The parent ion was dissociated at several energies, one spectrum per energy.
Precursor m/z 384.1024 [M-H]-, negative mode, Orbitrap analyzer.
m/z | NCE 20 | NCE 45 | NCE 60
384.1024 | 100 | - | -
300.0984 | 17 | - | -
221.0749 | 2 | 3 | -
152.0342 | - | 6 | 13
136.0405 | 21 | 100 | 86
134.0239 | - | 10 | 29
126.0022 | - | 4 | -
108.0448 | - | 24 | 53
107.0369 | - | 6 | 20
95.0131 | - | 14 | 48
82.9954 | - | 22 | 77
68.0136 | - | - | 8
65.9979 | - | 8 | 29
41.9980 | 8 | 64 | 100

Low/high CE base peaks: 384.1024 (C19H18N3O4S-) / 41.9980 (CNO-).
1. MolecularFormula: C19H19N3O4S
2. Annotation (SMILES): O=C(NC1CC2CC1N(C(=O)Nc1ccc3c(c1)OCO3)C2)c1cccs1
